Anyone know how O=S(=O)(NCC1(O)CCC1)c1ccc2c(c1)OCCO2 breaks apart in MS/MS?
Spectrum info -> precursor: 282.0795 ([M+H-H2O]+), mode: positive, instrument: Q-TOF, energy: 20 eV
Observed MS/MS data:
107.0136:3 135.0449:58 151.0397:15 199.0065:100 216.0326:2 218.1175:2 282.0796:3
CCS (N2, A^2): 158.3
